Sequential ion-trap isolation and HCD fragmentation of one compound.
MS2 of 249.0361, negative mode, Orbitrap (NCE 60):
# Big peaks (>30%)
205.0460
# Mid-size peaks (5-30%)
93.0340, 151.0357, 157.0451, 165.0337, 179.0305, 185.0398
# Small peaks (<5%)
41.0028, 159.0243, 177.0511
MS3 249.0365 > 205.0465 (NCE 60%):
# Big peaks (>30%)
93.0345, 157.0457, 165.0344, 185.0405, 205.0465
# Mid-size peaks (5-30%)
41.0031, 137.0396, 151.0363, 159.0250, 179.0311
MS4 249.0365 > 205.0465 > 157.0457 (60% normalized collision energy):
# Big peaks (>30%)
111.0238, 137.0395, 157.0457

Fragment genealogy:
C13H7F2O3- -(CO2)-> C12H7F2O- -(CHFO)-> C11H6F-
- How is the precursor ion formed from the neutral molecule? [M-H]-
- Formula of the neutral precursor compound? C13H8F2O3
- What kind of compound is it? Benzene and substituted derivatives / Biphenyls and derivatives
- Which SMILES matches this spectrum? O=C(O)c1cc(-c2ccc(F)cc2F)ccc1O
- Chemical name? diflunisal
